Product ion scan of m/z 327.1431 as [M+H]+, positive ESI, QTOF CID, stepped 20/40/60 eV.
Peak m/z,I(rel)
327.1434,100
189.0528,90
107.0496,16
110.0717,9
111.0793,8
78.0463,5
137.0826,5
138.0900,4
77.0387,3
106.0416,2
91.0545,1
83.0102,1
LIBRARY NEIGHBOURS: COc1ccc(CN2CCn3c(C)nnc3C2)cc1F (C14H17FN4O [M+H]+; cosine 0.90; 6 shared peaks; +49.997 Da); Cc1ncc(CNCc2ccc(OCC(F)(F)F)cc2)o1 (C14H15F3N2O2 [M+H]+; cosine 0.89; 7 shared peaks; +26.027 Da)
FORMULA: C15H17F3N4O
FRAGMENTS: 189.0528 C9H8F3O+; 137.0826 C6H9N4+; 110.0717 C5H8N3+; 107.0496 C7H7O+
DIAGNOSTIC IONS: 107.0496 = hydroxybenzyl, 77.0387 = phenyl
GROUPS: tertiary amine; benzene ring; trifluoromethyl
SMILES: Cc1nnc2n1CCN(Cc1ccc(OCC(F)(F)F)cc1)C2
